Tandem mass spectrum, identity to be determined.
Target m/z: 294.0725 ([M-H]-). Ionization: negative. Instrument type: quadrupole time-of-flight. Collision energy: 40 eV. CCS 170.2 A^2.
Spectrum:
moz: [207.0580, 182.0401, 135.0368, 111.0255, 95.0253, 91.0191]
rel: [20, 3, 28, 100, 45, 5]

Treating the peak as [M-H]- leaves a neutral of 294.0725 + 1.0073 = 295.0798 Da.
41 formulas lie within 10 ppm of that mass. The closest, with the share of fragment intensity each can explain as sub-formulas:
C8H9F4N7O -2.4 ppm, 100%
C13H14FN3O2S +2.4 ppm, 100%
C10H13ClF3N5 -4.7 ppm, 100%
Fragment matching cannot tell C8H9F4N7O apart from C13H14FN3O2S; the correct formula is C13H14FN3O2S (+2.4 ppm, RDBE 8).
My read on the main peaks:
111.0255 C6H4FO-, loss of C7H9N3OS
91.0191 C6H3O-, loss of C7H10FN3OS
Which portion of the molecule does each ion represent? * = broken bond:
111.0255 *Oc1ccc(F)cc1
91.0191 *Oc1ccc(*)cc1
We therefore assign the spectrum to O(c1ccc(F)cc1)C(C)C(=O)Nc1nnc(CC)s1, a compound of formula C13H14FN3O2S.
